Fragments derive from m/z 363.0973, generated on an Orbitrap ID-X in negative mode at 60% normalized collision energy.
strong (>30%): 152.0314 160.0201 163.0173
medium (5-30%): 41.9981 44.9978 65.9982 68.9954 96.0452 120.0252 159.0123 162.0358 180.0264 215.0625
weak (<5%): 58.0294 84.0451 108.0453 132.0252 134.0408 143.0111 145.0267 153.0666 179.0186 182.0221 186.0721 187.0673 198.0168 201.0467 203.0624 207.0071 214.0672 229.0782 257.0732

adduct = [M+HCOO]-
formula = C14H14F4N2O2
smiles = C1CCC(=O)NC1C(=O)NCc1ccc(F)cc1C(F)(F)F
